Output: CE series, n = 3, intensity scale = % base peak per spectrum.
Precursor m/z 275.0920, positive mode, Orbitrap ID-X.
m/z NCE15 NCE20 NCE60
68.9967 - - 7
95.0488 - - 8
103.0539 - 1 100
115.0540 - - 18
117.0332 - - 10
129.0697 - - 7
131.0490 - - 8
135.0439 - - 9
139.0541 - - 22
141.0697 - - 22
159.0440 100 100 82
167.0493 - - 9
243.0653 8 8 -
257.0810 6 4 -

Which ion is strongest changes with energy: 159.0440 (C10H7O2+) at the low end, 103.0539 (C8H7+) at the high end.
1. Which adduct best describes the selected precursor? [M+H]+
2. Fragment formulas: 159.0440 C10H7O2+, 141.0697 C11H9+, 139.0541 C11H7+, 115.0540 C9H7+, 103.0539 C8H7+
3. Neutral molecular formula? C15H14O5
4. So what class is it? Kavalactones
5. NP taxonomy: Shikimates and Phenylpropanoids; Styrylpyrones
6. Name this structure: Methysticin
7. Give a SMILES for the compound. O=C1C=C(OC)CC(C=Cc2ccc3c(c2)OCO3)O1
